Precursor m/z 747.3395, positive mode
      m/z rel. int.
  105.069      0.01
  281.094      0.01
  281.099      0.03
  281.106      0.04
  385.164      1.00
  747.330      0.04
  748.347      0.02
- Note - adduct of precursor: [2M+Na]+
- Neutral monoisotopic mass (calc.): 362.1743
- Proposed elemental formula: C21H22N4O2
- Assigned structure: CC(c1ccccc1)n1c(NC(=O)C2CCCC(=O)N2)nc2ccccc21
- MS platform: Bruker timsTOF Pro 2
- Which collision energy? 20/40/60 eV combined
- Collision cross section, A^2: 276.5
